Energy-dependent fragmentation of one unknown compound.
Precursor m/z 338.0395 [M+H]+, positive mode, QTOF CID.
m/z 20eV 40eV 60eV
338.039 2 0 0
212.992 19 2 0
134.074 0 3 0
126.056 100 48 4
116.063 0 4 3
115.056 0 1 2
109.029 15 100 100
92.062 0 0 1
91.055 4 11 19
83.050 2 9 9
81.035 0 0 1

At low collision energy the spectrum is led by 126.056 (C6H8NO2+); at high energy, 109.029 (C6H5O2+) takes over.
Major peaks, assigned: 212.992 C9H10BrO+; 126.056 C6H8NO2+; 109.029 C6H5O2+. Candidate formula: C15H16BrNO3. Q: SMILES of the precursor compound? Cc1ccc(C(=O)NC(C)(CO)c2cccc(Br)c2)o1.
